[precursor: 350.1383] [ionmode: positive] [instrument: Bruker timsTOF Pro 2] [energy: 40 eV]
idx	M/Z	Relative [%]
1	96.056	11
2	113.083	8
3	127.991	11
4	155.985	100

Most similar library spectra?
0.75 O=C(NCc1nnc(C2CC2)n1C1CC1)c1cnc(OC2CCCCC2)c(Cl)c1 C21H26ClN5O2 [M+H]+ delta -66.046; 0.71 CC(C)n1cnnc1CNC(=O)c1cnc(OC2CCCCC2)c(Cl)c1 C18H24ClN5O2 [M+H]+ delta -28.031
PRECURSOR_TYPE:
[M+H]+
Neutral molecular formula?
C16H20ClN5O2
Top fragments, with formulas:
155.985 C6H3ClNO2+, 127.991 C5H3ClNO+, 113.083 C4H9N4+, 96.056 C4H6N3+
Molecular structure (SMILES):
Cn1cnc(CNC(=O)c2cnc(OC3CCCCC3)c(Cl)c2)n1
So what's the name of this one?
5-chloro-6-(cyclohexyloxy)-N-[(1-methyl-1H-1,2,4-triazol-3-yl)methyl]pyridine-3-carboxamide
